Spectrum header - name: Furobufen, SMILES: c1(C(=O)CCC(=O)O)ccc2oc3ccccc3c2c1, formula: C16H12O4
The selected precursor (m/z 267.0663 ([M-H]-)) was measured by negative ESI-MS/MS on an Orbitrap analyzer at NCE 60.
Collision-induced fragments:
55.0185 999 C3H3O-
167.0495 182 C12H7O-
191.0488 118 C14H7O-
193.0653 70 C14H9O-
